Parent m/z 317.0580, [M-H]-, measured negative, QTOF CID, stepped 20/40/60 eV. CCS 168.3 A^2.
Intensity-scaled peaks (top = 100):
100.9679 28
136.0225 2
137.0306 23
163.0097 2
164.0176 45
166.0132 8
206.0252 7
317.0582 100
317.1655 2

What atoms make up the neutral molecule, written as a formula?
C13H13F3N2O2S
Compound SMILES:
Cc1ccc(NC(=O)C2CCC(=O)N2)c(SC(F)(F)F)c1
